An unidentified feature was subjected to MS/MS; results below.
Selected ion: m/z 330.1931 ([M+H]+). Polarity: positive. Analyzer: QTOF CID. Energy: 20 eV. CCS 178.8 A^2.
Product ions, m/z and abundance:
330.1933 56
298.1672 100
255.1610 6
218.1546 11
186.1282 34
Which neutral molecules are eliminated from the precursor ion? CH4O (methanol) to 298.1672. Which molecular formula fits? C17H23N5O2. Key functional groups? amide, methoxy, tertiary amine, benzene ring, piperidine. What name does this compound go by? 1-[1-(2-methoxy-2-phenylethyl)piperidin-3-yl]-1H-1,2,4-triazole-3-carboxamide. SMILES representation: COC(CN1CCCC(n2cnc(C(N)=O)n2)C1)c1ccccc1.
